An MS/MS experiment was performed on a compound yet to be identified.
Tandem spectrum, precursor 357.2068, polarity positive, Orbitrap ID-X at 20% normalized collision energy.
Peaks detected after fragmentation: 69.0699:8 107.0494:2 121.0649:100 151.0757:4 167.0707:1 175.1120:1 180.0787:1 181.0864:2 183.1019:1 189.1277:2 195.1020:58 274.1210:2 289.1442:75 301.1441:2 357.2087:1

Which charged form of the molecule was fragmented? [M+H]+
So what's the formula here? C22H28O4
Which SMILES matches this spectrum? COc1cc(CCc2ccc(OCC=C(C)C)cc2)cc(OC)c1OC
